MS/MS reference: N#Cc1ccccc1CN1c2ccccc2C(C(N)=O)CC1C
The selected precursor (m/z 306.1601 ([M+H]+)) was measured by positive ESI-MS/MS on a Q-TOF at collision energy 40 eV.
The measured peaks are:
118.066 2
130.066 15
144.082 12
146.097 100
190.111 2
219.093 7
261.139 6
CCS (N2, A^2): 165.9
